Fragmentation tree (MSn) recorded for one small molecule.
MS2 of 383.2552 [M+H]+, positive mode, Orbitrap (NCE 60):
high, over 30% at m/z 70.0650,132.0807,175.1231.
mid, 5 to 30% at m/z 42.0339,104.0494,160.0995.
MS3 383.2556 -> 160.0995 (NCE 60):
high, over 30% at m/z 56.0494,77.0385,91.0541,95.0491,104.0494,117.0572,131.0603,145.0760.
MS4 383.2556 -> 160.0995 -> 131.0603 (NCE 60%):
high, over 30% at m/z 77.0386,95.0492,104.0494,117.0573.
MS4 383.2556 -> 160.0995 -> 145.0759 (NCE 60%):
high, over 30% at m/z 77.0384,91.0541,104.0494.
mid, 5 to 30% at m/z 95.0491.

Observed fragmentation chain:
C21H31N6O+ -(C11H19N4O)-> C10H12N2+ -(C2H5)-> C8H7N2+
C21H31N6O+ -(C11H19N4O)-> C10H12N2+ -(CH3)-> C9H9N2+
1. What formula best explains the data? C21H30N6O
2. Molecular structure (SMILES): Cn1nccc1C1CN(C(=O)CCN2CCN(c3ccccc3)CC2)CC1N
